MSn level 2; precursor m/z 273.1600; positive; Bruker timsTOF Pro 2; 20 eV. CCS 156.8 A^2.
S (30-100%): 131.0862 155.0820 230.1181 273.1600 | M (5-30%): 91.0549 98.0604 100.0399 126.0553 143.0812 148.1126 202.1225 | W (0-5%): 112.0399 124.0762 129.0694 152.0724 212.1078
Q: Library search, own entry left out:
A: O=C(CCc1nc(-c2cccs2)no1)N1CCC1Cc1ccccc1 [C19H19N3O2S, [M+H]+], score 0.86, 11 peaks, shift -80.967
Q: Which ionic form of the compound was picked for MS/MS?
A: [M+H]+
Q: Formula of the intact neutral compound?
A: C16H20N2O2
Q: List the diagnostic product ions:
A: 91.0549 = benzyl/tropylium
Q: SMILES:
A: CN1CC(C(=O)NCC2CC2c2ccccc2)CC1=O
